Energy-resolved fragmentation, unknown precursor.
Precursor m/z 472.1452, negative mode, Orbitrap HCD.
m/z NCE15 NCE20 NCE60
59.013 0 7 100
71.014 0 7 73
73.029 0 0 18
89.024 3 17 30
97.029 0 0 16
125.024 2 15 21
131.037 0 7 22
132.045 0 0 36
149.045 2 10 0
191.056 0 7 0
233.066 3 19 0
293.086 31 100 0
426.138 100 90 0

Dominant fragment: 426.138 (C19H24NO10-) at low energy, 59.013 (C2H3O2-) at high energy.
{"adduct": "[M+HCOO]-", "fragments": "426.138 C19H24NO10-, 293.086 C11H17O9-, 233.066 C9H13O7-, 132.045 C8H6NO-, 131.037 C8H5NO-, 125.024 C6H5O3-, 97.029 C5H5O2-, 89.024 C3H5O3-", "formula": "C19H25NO10", "smiles": "OCC1(O)COC(OCC2OC(Oc3c[nH]c4ccccc34)C(O)C(O)C2O)C1O"}
